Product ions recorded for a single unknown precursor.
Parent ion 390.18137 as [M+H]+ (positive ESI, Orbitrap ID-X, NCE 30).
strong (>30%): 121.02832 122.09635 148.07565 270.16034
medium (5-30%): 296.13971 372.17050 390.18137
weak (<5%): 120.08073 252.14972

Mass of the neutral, [M+H]+ basis: 390.18137 - 1.0073 = 389.1741 Da
Mass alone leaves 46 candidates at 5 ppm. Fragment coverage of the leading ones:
C14H25FN7O3P +0.1 ppm, 100%
C23H23N3O3 +0.4 ppm, 100%
C13H21F2N9O3 +1.4 ppm, 100%
C15H27N5O5S +2.1 ppm, 100%
Tie-break: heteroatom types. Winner C23H23N3O3 (+0.4 ppm, RDBE 14); runner-up C13H21F2N9O3 needs more element kinds.
Breaking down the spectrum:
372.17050 C23H22N3O2+, loss of water (H2O)
270.16034 C16H20N3O+, loss of C7H4O2
148.07565 C9H10NO+, loss of C14H14N2O2
122.09635 C8H12N+, loss of C15H12N2O3
121.02832 C7H5O2+, loss of C16H19N3O
Likely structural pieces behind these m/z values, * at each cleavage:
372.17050 *c1ccc(C(=O)Nc2cc(NC(=O)c3cccc(N(C)C)c3)ccc2C)cc1
270.16034 *Nc1cc(NC(=O)c2cccc(N(C)C)c2)ccc1C
148.07565 *C(=O)c1cccc(N(C)C)c1
122.09635 *c1cccc(N(C)C)c1
To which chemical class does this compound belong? Benzenoids > Benzene and substituted derivatives > Anilides
Structure: Cc1ccc(NC(=O)c2cccc(N(C)C)c2)cc1NC(=O)c1ccc(O)cc1 (C23H23N3O3).
